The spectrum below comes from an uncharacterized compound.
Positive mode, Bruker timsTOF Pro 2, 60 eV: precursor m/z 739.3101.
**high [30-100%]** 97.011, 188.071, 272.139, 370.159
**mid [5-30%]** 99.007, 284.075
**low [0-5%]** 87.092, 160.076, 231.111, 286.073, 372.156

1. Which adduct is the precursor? [2M+H]+
2. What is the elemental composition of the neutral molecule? C20H23N3O2S
3. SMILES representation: O=C(c1cccc(N2CCCC2=O)c1)N1CCN(Cc2ccsc2)CC1
